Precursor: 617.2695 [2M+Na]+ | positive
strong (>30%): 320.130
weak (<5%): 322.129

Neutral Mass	297.1399
Formula	C15H23NO3S
Fragments	320.130 C15H23NNaO3S+
Instrument	Bruker timsTOF Pro 2
Collision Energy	stepped 20/40/60 eV
Ccs	249.1
